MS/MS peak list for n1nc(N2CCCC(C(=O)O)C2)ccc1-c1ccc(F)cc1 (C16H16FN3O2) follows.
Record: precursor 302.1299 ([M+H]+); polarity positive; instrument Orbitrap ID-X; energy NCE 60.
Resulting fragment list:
**large (over 30%)** 191.0613,67.0541 [C5H7+],228.0931 [C13H11FN3+],256.1242 [C15H15FN3+],175.0665 [C10H8FN2+],94.0649 [C6H8N+]
**medium (5 to 30%)** 42.0338 [C2H4N+],202.0774 [C11H9FN3+],53.0385 [C4H5+],284.1193 [C16H15FN3O+],79.0289 [C4H3N2+],216.0932 [C12H11FN3+]
